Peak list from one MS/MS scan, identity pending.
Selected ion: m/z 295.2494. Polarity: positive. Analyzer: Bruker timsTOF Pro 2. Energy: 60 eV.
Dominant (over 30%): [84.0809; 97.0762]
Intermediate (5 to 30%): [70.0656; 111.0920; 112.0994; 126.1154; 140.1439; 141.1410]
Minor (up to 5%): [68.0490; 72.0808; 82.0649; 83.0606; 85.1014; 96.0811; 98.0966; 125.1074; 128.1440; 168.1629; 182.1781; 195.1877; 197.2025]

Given [M+H]+, one obtains M = 295.2494 - 1.0073 = 294.2421 Da.
For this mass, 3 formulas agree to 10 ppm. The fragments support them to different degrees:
C16H30N4O +0.6 ppm, 96%
C13H31FN4O2 -3.3 ppm, 3%
C9H27FN10 +5.8 ppm, 66%
Since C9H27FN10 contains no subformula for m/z 182.1781, and C16H30N4O yields C11H22N2+, the latter is preferred.
Result: C16H30N4O explains the most MS/MS signal at +0.6 ppm, RDBE 4.
Fragment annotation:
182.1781 C11H22N2+, loss of C5H9N2O
141.1410 C8H17N2+, loss of C8H14N2O
140.1439 C9H18N+, loss of C7H13N3O
126.1154 C7H14N2+, loss of C9H17N2O
112.0994 C6H12N2+, loss of C10H19N2O
111.0920 C6H11N2+, loss of C10H20N2O
97.0762 C5H9N2+, loss of C11H22N2O
84.0809 C5H10N+, loss of C11H21N3O
70.0656 C4H8N+, loss of C12H23N3O
For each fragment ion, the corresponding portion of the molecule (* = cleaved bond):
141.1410 *CCN1CCN(C(*)C)CC1
126.1154 *CN1CCN(C(*)C)CC1
97.0762 *CN1CCN(*)CC1
Verdict: N1(C(C)c2nnc(CC)o2)CCN(CCC(C)(C)C)CC1 (formula C16H30N4O).
Positional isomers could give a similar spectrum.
